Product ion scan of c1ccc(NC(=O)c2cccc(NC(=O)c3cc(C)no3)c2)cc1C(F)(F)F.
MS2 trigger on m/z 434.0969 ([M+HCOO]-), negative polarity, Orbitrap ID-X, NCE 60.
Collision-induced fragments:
41.003|3; 41.998|26; 82.029|4; 92.050|38; 102.034|2; 116.050|2; 118.029|13; 125.035|4; 160.037|26; 166.010|8; 186.017|71; 278.067|2; 305.053|100
